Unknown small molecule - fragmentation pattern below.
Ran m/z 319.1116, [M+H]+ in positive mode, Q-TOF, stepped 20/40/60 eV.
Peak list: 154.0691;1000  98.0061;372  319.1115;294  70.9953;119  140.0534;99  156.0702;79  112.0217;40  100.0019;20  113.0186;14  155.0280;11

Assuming [M+H]+, subtracting the adduct gives 319.1116 - 1.0073 = 318.1043 Da for the neutral.
Taking C16H18N2O3S from the 64 candidates at 10 ppm (+1.6 ppm error, RDBE 9).
Fragment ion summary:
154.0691 C8H12NS+, loss of C8H7NO3
140.0534 C7H10NS+, loss of C9H9NO3
98.0061 C4H4NS+, loss of C12H15NO3
Fragment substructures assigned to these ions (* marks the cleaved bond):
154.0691 *Cc1csc(C(C)(C)C)n1
140.0534 *c1csc(C(C)(C)C)n1
98.0061 *Cc1csc(*)n1
The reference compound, CC(C)(C)c1nc(COc2cccc3c2NC(=O)CO3)cs1, has the formula C16H18N2O3S.
